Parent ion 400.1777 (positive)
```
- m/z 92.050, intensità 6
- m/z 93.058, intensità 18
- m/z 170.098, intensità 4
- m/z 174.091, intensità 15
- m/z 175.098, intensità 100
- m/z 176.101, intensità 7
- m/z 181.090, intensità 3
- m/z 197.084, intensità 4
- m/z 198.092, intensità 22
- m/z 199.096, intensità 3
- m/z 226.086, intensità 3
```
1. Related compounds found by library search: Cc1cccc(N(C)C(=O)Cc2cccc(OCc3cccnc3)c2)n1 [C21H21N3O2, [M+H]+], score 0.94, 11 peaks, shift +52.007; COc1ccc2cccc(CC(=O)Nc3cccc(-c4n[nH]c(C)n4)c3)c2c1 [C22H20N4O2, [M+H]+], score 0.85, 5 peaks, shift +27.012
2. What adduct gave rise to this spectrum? [M+H]+
3. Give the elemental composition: C23H21N5O2
4. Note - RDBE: 16
5. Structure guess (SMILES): Cc1n[nH]c(-c2ccc(NC(=O)Cc3cccc(OCc4cccnc4)c3)cc2)n1
6. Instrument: Bruker timsTOF Pro 2
7. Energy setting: 40 eV
8. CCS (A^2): 191.3
